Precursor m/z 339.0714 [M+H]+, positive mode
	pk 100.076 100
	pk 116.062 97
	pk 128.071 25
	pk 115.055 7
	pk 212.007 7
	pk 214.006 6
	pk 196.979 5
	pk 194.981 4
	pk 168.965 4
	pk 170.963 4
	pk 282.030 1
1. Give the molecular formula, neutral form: C15H19BrN2O2
2. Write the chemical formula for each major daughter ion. 128.071 C6H10NO2+, 116.062 C9H8+, 100.076 C5H10NO+
3. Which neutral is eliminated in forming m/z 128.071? C9H10BrN
4. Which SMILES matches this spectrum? CNC(=O)CCCC(=O)NC1CC1c1ccc(Br)cc1
5. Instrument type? Bruker timsTOF Pro 2
6. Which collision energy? 40 eV
7. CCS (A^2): 181.3
